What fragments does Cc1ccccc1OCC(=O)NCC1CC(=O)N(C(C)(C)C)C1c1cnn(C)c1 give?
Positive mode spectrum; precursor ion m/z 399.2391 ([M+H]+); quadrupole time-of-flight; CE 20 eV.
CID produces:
strong (>30%): 234.161 178.098
medium (5-30%): 399.239 343.176 222.161 166.098
weak (<5%): 298.157 218.093
Ion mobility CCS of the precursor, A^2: 196.0
